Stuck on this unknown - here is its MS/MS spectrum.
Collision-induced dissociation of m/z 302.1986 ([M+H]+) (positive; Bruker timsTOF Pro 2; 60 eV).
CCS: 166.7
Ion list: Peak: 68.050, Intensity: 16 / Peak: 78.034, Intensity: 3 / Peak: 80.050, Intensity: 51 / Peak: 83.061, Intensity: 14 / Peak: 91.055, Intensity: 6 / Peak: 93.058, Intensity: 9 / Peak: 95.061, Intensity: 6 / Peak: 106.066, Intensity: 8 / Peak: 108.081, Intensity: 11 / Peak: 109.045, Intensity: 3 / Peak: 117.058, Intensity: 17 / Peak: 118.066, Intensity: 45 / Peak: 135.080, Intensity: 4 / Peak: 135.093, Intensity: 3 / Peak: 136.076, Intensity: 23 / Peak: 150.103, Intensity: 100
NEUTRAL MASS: 301.1903
PRECURSOR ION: C16H24N5O+
FRAGMENTS: 150.103 C8H12N3+; 136.076 C8H10NO+; 118.066 C8H8N+; 117.058 C8H7N+; 80.050 C5H6N+
FORMULA: C16H23N5O
RDBE: 8
GROUPS: amide
SMILES: CCc1nc2n(n1)CCCC2NC(=O)CCCn1cccc1
